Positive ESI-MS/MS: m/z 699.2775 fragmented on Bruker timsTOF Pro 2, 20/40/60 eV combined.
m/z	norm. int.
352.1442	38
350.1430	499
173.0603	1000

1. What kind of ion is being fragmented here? [2M+H]+
2. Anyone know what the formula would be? C18H23NO4S
3. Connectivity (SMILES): S(C)(=O)(=O)C1CCCC1N(C)C(=O)c1c(CC)oc2ccccc12
4. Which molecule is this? 2-ethyl-N-(2-methanesulfonylcyclopentyl)-N-methyl-1-benzofuran-3-carboxamide
